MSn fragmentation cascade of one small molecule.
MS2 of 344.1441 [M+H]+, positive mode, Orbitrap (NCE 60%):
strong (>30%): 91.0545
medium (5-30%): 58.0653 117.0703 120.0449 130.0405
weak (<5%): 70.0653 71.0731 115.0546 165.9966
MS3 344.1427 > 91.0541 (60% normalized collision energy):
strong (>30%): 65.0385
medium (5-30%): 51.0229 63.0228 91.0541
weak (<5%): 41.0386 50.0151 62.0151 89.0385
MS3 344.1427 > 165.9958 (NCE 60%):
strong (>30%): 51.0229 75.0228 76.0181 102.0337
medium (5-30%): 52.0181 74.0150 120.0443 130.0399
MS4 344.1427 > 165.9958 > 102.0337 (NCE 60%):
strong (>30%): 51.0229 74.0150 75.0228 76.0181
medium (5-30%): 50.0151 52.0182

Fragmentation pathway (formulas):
C18H22N3O2S+ -(C11H15N3O2S)-> C7H7+
C18H22N3O2S+ -(C11H18N2)-> C7H4NO2S+ -(O2S)-> C7H4N+
Which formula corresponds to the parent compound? C18H21N3O2S
Elucidated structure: S(=O)(=O)(NC(Cc1ccccc1)CN(C)C)c1ccc(C#N)cc1
